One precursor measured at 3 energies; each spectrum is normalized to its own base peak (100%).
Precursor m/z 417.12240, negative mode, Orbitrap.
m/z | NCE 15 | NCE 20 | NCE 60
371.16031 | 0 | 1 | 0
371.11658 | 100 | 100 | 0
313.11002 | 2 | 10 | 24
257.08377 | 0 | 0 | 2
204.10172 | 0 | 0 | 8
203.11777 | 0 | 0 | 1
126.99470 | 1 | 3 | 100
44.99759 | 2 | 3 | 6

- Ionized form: [M+HCOO]-
- Write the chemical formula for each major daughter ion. 371.11658 C20H20ClN2O3-; 313.11002 C18H18ClN2O-
- Formula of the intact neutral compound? C20H21ClN2O3
- Tentative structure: Cc1ccc(NC(=O)COc2ccc(Cl)cc2)cc1N1CCCCC1=O
